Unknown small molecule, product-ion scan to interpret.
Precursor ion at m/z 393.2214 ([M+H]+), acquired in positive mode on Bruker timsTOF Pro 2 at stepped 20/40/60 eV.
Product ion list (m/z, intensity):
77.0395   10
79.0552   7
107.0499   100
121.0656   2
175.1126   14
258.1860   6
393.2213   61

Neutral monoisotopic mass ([M+H]+): 393.2214 - 1.0073 = 392.2141 Da
Formula: C21H32N2O3S, +1.9 ppm, RDBE 7 (one of 61 candidates at 10 ppm).
Sub-formulas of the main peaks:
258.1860 C17H24NO+, loss of C4H9NO2S
175.1126 C12H15O+, loss of C9H18N2O2S
107.0499 C7H7O+, loss of C14H26N2O2S
79.0552 C6H7+, loss of C15H26N2O3S
77.0395 C6H5+, loss of C15H28N2O3S; phenyl
Substructures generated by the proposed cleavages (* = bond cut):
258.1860 *C1CCN(Cc2ccccc2OC2CCCC2)CC1
175.1126 *Cc1ccccc1OC1CCCC1
107.0499 *Cc1ccccc1O*
79.0552 *c1ccccc1*
Compound: 4-(1-{[2-(cyclopentyloxy)phenyl]methyl}piperidin-4-yl)-1lambda6-thiomorpholine-1,1-dione. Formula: C21H32N2O3S. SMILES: O=S1(=O)CCN(C2CCN(Cc3ccccc3OC3CCCC3)CC2)CC1.
